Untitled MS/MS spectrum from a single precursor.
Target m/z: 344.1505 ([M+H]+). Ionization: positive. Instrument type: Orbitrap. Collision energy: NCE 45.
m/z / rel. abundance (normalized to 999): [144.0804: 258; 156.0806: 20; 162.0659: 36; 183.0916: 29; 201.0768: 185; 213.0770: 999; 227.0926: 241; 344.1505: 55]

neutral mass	343.1433
precursor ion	C20H18N5O+
fragments	227.0926 C12H11N4O+, 213.0770 C11H9N4O+, 201.0768 C10H9N4O+, 144.0804 C10H10N+
formula	C20H17N5O
rdbe	15
groups	benzene ring, indole, furan, pyrimidine
smiles	c1coc(-c2ccnc3nc(CCCc4c[nH]c5ccccc45)nn23)c1
